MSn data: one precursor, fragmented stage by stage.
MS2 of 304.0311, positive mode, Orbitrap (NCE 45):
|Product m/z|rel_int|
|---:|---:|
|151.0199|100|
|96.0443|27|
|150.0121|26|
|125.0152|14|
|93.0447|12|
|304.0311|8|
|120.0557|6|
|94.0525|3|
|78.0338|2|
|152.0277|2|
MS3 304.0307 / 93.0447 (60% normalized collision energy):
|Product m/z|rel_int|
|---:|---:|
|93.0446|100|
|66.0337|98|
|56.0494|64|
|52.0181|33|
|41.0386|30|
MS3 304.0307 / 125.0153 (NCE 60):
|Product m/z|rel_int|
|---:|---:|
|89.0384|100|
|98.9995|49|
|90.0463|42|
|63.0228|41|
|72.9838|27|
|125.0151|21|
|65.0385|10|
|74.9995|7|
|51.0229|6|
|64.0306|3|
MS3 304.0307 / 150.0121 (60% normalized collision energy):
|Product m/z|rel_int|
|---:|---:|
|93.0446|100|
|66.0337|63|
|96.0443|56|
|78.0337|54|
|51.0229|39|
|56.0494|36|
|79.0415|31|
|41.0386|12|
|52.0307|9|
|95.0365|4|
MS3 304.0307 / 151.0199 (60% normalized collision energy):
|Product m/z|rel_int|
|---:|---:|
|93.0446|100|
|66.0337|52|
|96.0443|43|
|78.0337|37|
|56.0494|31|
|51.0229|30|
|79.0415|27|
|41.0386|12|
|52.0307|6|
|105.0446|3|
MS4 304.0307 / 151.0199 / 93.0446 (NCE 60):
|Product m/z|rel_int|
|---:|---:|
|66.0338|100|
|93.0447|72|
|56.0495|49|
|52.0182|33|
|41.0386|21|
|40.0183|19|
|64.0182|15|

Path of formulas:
C14H11ClN3OS+, minus C7H5N3OS gives C7H6Cl+
C14H11ClN3OS+, minus C8H7ClO gives C6H4N3S+
C14H11ClN3OS+, minus C8H6ClO gives C6H5N3S+
1. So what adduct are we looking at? [M+H]+
2. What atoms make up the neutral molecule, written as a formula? C14H10ClN3OS
3. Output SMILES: O=C(CSc1nnc2ccccn12)c1ccc(Cl)cc1
